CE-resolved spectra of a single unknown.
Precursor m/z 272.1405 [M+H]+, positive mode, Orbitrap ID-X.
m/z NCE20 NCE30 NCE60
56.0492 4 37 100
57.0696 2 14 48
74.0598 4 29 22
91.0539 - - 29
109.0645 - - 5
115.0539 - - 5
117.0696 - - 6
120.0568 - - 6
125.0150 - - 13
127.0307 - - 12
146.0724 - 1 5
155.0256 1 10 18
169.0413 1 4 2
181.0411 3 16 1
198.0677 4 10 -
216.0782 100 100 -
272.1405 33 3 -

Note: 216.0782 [C10H15ClNO2+] is the top peak at low CE, replaced by 56.0492 [C3H6N+] once the energy is high.
Product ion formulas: 216.0782 C10H15ClNO2+, 198.0677 C10H13ClNO+, 181.0411 C10H10ClO+, 155.0256 C8H8ClO+, 127.0307 C7H8Cl+, 125.0150 C7H6Cl+, 91.0539 C7H7+, 74.0598 C3H8NO+. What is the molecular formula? C14H22ClNO2. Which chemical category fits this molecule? Benzenoids / Phenol ethers. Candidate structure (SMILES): Cc1ccc(Cl)c(OCC(O)CNC(C)(C)C)c1. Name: Bupranolol.
